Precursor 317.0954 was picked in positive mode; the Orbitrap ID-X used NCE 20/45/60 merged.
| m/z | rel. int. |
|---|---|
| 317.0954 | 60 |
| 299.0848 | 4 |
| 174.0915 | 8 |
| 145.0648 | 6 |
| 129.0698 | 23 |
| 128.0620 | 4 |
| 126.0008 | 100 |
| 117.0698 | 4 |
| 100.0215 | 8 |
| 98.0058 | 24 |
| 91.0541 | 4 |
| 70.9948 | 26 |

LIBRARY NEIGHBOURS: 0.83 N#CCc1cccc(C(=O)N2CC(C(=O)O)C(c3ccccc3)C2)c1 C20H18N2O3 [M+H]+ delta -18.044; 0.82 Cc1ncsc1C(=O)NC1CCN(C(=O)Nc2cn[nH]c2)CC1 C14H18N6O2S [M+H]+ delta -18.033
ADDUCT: [M+H]+
FORMULA: C16H16N2O3S
FRAGMENTS: 174.0915 C11H12NO+; 145.0648 C10H9O+; 129.0698 C10H9+; 128.0620 C10H8+; 126.0008 C5H4NOS+; 100.0215 C4H6NS+; 98.0058 C4H4NS+; 91.0541 C7H7+
SMILES: Cc1ncsc1C(=O)N1CC(C(=O)O)C(c2ccccc2)C1
